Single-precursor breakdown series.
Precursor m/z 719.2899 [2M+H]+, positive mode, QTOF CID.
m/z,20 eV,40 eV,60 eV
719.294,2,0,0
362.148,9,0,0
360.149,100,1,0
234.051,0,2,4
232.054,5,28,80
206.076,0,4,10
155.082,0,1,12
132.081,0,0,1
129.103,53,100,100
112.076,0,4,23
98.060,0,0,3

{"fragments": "232.054 C11H10N3OS+, 206.076 C10H12N3S+, 129.103 C6H13N2O+, 112.076 C6H10NO+", "formula": "C17H21N5O2S", "smiles": "Cc1cc(C)cc(-c2nnc(NC(=O)NC3CCC(=O)N(C)C3)s2)c1", "name": "3-[5-(3,5-dimethylphenyl)-1,3,4-thiadiazol-2-yl]-1-(1-methyl-6-oxopiperidin-3-yl)urea"}
